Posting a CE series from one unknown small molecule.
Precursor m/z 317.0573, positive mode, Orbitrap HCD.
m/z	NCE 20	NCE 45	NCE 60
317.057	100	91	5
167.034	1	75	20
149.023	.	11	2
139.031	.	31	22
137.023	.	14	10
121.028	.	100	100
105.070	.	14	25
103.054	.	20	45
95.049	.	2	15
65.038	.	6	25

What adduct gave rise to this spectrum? [M+H]+. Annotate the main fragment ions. 149.023 C8H5O3+, 139.031 C8H8Cl+, 105.070 C8H9+, 103.054 C8H7+. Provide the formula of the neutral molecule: C17H13ClO4. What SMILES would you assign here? Cc1cc(Oc2coc3cc(O)ccc3c2=O)cc(C)c1Cl.
